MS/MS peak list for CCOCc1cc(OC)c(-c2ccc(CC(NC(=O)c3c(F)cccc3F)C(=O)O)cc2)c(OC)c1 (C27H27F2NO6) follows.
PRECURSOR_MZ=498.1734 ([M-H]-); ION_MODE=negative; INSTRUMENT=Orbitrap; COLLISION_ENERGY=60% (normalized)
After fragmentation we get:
270.1252 100 C17H18O3-
255.1014 90
190.9988 18
186.0165 67
149.0278 40 C8H4FNO-
113.0204 95 C6H3F2-
95.0298 28 C6H4F-
93.0141 84 C6H2F-
